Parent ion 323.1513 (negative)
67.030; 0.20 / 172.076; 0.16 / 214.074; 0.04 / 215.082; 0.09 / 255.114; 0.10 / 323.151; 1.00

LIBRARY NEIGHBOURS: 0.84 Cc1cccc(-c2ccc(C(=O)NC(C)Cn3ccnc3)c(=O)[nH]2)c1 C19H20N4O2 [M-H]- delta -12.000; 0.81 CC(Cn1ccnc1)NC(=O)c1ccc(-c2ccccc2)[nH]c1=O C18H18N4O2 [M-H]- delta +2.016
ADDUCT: [M-H]-
NEUTRAL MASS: 324.1586
CANDIDATE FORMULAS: C18H20N4O2 (-0.2 ppm), C12H26Cl2N6 (-3.2 ppm), C15H21FN4O3 (-3.7 ppm), C15H26F2O3S (+4.6 ppm); 18 CHNOPSFCl formulas within 5 ppm
FORMULA: C18H20N4O2
PRECURSOR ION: C18H19N4O2-
RDBE: 11
GROUPS: amide, benzene ring, imidazole
SMILES: c1(C)ccc(-c2cc(CC(=O)NCCCn3ccnc3)no2)cc1
INSTRUMENT: Orbitrap ID-X
COLLISION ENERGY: NCE 20%
